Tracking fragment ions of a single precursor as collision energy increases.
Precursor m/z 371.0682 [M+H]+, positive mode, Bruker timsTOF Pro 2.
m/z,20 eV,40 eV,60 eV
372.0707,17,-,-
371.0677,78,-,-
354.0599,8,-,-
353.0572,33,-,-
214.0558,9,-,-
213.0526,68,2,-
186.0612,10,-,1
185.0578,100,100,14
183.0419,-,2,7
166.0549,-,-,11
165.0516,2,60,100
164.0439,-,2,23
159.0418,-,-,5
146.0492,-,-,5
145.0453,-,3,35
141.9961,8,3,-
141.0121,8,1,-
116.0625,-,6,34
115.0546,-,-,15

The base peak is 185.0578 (C10H8F3+) when the collision energy is low and 165.0516 (C10H7F2+) when it is high.
1. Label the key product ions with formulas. 353.0572 C16H12F3N2O2S+, 213.0526 C11H8F3O+, 185.0578 C10H8F3+, 165.0516 C10H7F2+, 145.0453 C10H6F+, 116.0625 C9H8+, 115.0546 C9H7+
2. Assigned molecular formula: C16H13F3N2O3S
3. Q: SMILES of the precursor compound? O=C(NCc1nc(C(=O)O)cs1)C1(c2cccc(C(F)(F)F)c2)CC1
4. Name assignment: 2-[({1-[3-(trifluoromethyl)phenyl]cyclopropyl}formamido)methyl]-1,3-thiazole-4-carboxylic acid
